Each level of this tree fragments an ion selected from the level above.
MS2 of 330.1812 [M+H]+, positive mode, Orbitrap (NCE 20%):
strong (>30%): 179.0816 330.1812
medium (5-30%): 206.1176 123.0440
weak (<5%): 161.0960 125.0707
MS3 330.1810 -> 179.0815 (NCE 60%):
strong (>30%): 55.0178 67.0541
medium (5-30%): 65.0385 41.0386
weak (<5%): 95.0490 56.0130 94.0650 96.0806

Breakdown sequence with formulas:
C18H24N3O3+ -(C9H13NO)-> C9H11N2O2+
FORMULA	C18H23N3O3
SMILES	COc1cccc(CCNC(=O)Cn2cnc(C(C)C)cc2=O)c1
